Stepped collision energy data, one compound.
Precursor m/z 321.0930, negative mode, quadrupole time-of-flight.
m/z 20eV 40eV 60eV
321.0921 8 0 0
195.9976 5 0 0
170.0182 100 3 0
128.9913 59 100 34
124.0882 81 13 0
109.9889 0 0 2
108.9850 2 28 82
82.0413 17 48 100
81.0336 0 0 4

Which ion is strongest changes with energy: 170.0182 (C8H6ClFN-) at the low end, 82.0413 (C3H4N3-) at the high end.
1. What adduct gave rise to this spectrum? [M-H-H2O]-
2. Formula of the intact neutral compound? C15H18ClFN4O2
3. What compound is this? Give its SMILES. CCCn1nccc1NC(=O)NC(CO)c1ccc(Cl)c(F)c1
